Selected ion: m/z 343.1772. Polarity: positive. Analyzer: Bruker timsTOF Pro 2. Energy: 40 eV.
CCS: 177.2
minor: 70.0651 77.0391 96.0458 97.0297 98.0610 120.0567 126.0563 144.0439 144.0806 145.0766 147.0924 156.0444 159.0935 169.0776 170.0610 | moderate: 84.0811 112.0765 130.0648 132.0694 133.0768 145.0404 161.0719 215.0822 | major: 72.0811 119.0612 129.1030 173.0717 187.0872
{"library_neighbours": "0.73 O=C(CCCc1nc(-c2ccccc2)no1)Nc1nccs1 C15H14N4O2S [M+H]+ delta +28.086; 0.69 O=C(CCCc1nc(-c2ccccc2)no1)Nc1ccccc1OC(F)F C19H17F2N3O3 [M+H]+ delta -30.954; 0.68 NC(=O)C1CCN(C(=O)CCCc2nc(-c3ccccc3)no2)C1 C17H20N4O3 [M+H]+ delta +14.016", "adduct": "[M+H]+", "formula": "C18H22N4O3", "fragments": "187.0872 C11H11N2O+; 173.0717 C10H9N2O+; 129.1030 C6H13N2O+; 119.0612 C7H7N2+; 72.0811 C4H10N+", "smiles": "N1(C(=O)CNC(=O)CCCc2nc(-c3ccccc3)no2)CCCC1"}
